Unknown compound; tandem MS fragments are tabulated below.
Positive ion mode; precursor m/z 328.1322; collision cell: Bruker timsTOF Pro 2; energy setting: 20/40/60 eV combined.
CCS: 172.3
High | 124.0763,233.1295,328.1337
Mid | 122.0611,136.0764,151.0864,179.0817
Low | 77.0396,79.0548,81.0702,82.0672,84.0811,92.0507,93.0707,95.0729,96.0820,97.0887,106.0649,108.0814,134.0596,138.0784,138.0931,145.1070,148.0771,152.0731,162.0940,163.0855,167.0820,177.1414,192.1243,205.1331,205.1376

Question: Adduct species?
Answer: [M+H]+
Question: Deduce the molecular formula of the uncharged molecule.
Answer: C14H21N3O4S
Question: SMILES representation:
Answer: CNS(=O)(=O)C1CCN(C(=O)c2noc3c2CCCC3)CC1
Question: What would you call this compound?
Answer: N-methyl-1-(4,5,6,7-tetrahydro-1,2-benzoxazole-3-carbonyl)piperidine-4-sulfonamide
